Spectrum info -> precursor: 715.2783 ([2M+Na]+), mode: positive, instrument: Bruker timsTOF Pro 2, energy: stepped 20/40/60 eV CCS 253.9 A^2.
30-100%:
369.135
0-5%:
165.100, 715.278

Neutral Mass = 346.1441
Formula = C17H19FN4O3
